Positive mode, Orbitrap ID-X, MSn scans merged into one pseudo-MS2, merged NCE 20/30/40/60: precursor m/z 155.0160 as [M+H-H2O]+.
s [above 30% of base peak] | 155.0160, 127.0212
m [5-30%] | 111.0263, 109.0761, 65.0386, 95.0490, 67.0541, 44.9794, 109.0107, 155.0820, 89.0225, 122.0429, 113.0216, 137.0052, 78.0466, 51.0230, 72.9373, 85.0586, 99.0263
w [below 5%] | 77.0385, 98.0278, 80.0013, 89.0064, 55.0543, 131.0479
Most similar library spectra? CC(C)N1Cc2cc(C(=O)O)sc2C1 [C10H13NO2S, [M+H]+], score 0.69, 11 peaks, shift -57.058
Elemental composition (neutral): C7H8O3S
Can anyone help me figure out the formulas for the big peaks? 127.0212 C6H7OS+, 111.0263 C6H7S+, 109.0107 C6H5S+
Predicted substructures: carboxylic acid, methoxy, thiophene
Best-matching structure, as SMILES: COCc1ccc(C(=O)O)s1
Name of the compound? 5-(methoxymethyl)thiophene-2-carboxylic acid
